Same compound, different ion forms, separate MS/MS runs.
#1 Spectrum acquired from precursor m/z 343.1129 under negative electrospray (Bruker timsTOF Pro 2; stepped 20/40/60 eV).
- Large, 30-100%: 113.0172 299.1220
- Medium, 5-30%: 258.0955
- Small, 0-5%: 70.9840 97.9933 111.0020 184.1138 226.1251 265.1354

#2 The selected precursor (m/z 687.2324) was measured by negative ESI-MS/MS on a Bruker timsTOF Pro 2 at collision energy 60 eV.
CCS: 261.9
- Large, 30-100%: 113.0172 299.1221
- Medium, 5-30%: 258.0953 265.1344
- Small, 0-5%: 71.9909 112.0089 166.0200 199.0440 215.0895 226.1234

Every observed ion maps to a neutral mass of 344.1202 from 343.1129 as [M-H]-, 344.1198 from 687.2324 as [2M-H]-.
Q: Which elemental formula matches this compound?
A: C18H20N2O3S
Q: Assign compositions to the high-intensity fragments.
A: from the [M-H]- precursor, 299.1220 C17H19N2OS-, 113.0172 C4H5N2S-, 111.0020 C4H3N2S-
Q: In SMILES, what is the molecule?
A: CC(C)c1ccc(C2CC2C(=O)NCc2nc(C(=O)O)cs2)cc1
